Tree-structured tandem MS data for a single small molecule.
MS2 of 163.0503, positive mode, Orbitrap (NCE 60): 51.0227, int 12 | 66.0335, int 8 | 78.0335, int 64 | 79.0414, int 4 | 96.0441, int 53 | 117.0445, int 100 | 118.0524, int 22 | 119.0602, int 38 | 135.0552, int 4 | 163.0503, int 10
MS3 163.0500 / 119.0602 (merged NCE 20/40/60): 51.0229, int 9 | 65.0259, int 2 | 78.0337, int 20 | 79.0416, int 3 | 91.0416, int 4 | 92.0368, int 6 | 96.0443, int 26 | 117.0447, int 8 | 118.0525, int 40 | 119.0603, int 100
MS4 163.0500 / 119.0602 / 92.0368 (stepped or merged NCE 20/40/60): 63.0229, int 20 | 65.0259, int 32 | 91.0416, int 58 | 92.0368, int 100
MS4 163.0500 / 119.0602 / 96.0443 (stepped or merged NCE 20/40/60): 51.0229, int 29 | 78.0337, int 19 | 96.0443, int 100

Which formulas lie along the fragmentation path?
C8H7N2O2+, minus CO2 gives C7H7N2+, minus C2H3 gives C5H4N2+
Q: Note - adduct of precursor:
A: [M+H]+
Q: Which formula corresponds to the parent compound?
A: C8H6N2O2
Q: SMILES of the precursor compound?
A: O=C(O)c1ccn2ccnc2c1
